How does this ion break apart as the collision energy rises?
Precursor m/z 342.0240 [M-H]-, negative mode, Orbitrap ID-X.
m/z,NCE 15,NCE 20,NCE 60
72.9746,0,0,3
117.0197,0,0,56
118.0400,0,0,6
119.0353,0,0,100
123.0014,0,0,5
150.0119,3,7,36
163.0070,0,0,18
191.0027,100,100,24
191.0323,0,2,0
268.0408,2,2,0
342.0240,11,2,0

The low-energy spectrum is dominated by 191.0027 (C7H3N4OS-), the high-energy spectrum by 119.0353 (C5H3N4-).
Formula	C13H9N7OS2
Smiles	O=C(CSc1ncnc2nc[nH]c12)Nc1cccc2nsnc12
